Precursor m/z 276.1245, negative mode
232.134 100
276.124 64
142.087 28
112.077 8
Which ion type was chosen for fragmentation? [M-H]-
So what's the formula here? C15H19NO4
Which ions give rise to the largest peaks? 232.134 C14H18NO2-, 142.087 C7H12NO2-, 112.077 C6H10NO-
Number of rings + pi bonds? 7
Title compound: 4-{[2-(oxan-4-yl)acetamido]methyl}benzoic acid
Connectivity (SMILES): O=C(CC1CCOCC1)NCc1ccc(C(=O)O)cc1
Instrument: Bruker timsTOF Pro 2
Collision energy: stepped 20/40/60 eV
CCS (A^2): 184.5
